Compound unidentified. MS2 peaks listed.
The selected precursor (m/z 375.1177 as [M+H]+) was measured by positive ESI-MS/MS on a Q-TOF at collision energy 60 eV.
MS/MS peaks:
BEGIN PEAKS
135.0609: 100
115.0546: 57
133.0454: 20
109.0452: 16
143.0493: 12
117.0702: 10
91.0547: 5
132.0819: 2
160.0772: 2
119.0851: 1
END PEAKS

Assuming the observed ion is [M+H]+, M is 375.1177 - 1.0073 = 374.1104 Da.
Mass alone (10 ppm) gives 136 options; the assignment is C19H19FN2O3S, error +1.0 ppm, RDBE 11.
With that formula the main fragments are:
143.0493 C10H7O+, loss of C9H13FN2O2S
135.0609 C9H8F+, loss of C10H12N2O3S
133.0454 C9H6F+, loss of C10H14N2O3S
115.0546 C9H7+, loss of C10H13FN2O3S
109.0452 C7H6F+, loss of C12H14N2O3S; fluorobenzyl
Substructures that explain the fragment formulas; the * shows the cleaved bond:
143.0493 *C(=O)c1cc(*)c2c(c1)CCC2
135.0609 *C1CCc2cc(F)ccc21
133.0454 *C1CCc2cc(F)ccc21
109.0452 *Cc1cc(F)ccc1*
Hence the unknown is NS(=O)(=O)c1cc(C(=O)NC2CCc3cc(F)ccc32)cc2c1CCC2, corresponding to C19H19FN2O3S.
